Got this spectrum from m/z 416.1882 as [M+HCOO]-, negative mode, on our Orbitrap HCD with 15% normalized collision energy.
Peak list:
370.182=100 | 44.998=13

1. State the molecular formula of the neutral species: C22H26FNO3
2. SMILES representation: Cc1cc(C)cc(C(O)CNC(=O)C2(c3ccc(F)cc3)CCOCC2)c1
3. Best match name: N-[2-(3,5-dimethylphenyl)-2-hydroxyethyl]-4-(4-fluorophenyl)oxane-4-carboxamide
